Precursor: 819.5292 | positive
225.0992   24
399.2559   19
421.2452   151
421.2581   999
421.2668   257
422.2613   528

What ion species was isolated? [2M+Na]+. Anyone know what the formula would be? C23H34N4O2. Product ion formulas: 421.2581 C23H34N4NaO2+. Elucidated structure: CC(=O)N1CCN(C(=O)NCCN2c3ccccc3CC2C)CC12CCCCC2. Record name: 1-acetyl-N-[2-(2-methyl-2,3-dihydro-1H-indol-1-yl)ethyl]-1,4-diazaspiro[5.5]undecane-4-carboxamide. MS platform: Bruker timsTOF Pro 2. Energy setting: 20/40/60 eV combined. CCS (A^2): 280.8.
